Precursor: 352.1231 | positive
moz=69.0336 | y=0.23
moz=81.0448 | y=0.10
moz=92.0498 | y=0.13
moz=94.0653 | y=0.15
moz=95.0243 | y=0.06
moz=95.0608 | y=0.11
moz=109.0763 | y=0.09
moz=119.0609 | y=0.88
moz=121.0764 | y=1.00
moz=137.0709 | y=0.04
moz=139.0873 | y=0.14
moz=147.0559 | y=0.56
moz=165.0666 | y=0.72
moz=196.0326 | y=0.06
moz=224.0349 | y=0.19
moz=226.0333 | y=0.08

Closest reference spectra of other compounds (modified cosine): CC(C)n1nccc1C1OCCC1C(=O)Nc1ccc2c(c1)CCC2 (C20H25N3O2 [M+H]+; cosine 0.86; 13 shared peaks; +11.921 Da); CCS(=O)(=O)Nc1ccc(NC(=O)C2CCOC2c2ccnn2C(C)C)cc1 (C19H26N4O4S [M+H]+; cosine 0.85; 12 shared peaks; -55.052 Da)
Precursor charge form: [M+H]+
Which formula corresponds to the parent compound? C17H19ClFN3O2
Fragment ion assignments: 165.0666 C8H9N2O2+, 121.0764 C7H9N2+, 119.0609 C7H7N2+
Resolved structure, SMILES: CC(C)n1nccc1C1OCCC1C(=O)Nc1ccc(F)c(Cl)c1
Which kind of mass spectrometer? Bruker timsTOF Pro 2
CE: 40 eV
Collision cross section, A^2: 185.1
